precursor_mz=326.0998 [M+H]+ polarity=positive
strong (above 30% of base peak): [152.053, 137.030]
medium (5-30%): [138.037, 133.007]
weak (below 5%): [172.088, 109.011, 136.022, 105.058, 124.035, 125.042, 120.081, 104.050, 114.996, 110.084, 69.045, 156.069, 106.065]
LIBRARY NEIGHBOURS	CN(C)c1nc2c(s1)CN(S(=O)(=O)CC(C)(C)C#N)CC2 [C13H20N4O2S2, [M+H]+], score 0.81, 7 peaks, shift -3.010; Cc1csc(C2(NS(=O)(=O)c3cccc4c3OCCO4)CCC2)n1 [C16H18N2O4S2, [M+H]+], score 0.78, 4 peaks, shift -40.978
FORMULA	C14H19N3O2S2
SMILES	CSc1ccc(N(C)S(=O)(=O)c2cnn(C(C)C)c2)cc1
INSTRUMENT	Bruker timsTOF Pro 2
COLLISION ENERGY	40 eV
CCS	176.5
